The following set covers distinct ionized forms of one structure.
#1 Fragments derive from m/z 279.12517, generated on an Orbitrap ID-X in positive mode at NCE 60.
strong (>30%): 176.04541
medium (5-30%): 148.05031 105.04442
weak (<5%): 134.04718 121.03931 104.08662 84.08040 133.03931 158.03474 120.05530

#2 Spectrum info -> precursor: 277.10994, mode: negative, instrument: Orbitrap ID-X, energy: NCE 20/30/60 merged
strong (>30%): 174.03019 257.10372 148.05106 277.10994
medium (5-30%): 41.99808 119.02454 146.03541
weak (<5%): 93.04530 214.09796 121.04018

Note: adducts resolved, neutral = 278.1179 from 279.12517 as [M+H]+; 278.1172 from 277.10994 as [M-H]-.
What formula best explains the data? C13H15FN4O2. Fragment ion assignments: from the [M-H]- precursor, 257.10372 C13H13N4O2-; 174.03019 C8H4N3O2-; 148.05106 C7H6N3O-; 119.02454 C6H3N2O-; 41.99808 CNO-. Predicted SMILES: c12ncc(NC(=O)N3CCCC(F)C3)cc1CNC2=O.
